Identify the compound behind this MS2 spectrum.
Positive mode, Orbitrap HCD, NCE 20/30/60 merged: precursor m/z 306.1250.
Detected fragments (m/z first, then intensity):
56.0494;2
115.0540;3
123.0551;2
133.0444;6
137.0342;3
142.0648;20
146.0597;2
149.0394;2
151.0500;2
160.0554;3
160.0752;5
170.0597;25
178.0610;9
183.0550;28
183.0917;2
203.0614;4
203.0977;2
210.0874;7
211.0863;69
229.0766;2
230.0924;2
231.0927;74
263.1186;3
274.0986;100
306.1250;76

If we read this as [M+H]+, the neutral should be 306.1250 - 1.0073 = 305.1177 Da.
Formula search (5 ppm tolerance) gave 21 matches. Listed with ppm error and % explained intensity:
C7H18ClF2N7O2 -0.4 ppm, 93%
C15H16FN3O3 +0.5 ppm, 100%
C8H22ClFN5O2P -2.1 ppm, 87%
Most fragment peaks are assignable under C15H16FN3O3, so it is kept (+0.5 ppm, RDBE 9).
Sub-formulas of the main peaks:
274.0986 C14H13FN3O2+, loss of methanol (CH4O)
231.0927 C13H12FN2O+, loss of C2H5NO2
211.0863 C13H11N2O+, loss of C2H6FNO2
183.0550 C11H7N2O+, loss of C4H10FNO2
178.0610 C8H8N3O2+, loss of C7H9FO
170.0597 C11H8NO+, loss of C4H9FN2O2
142.0648 C10H8N+, loss of C5H9FN2O3
Substructures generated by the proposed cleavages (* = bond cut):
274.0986 *CCN1CC2=C(C1=O)C(c1ccccc1F)NC(=O)N2
178.0610 *CCN1CC2=C(C1=O)C(*)NC(=O)N2
Verdict: COCCN1CC2=C(C1=O)C(c1ccccc1F)NC(=O)N2 (formula C15H16FN3O3).
Similar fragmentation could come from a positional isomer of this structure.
